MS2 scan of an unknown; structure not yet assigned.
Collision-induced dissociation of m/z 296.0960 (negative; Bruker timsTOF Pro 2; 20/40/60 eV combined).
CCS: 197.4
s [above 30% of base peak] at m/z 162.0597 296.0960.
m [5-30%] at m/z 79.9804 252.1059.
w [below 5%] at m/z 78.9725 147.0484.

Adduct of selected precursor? [M-H]-. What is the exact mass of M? 297.1035. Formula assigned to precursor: C14H18NO4S-. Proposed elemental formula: C14H19NO4S. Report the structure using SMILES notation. CC(C)C1(S(=O)(=O)NCc2ccc(C(=O)O)cc2)CC1.
